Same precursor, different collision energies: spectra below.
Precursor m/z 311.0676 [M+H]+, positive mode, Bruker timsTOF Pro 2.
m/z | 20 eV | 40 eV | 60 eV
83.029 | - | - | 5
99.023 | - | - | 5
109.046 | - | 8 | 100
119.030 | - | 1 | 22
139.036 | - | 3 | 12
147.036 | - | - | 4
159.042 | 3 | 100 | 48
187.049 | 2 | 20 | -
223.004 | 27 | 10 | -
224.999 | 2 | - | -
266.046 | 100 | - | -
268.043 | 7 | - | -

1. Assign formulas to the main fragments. 266.046 C10H11F3NO2S+, 223.004 C8H6F3O2S+, 159.042 C8H6F3+
2. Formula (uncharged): C11H13F3N2O3S
3. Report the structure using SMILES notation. Cc1ccc(S(=O)(=O)N(C)CC(N)=O)cc1C(F)(F)F
